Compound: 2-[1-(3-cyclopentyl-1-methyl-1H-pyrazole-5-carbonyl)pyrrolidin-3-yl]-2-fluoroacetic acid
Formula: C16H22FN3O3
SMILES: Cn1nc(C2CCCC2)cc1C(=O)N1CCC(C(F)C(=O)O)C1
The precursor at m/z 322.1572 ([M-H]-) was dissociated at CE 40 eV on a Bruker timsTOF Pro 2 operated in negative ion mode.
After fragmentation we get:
+++, over 30%:
97.030; 108.045 [C6H6NO-]; 135.093 [C8H11N2-]; 149.108 [C9H13N2-]; 240.151 [C12H19FN3O-]
++, 5 to 30%:
81.036; 100.020; 218.131; 240.157; 258.159 [C15H20N3O-]; 258.165; 322.152
Collision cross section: 184.9
